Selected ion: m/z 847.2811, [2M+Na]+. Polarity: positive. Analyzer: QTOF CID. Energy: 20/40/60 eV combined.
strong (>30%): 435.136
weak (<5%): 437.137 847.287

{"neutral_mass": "412.1457", "formula": "C22H24N2O4S"}
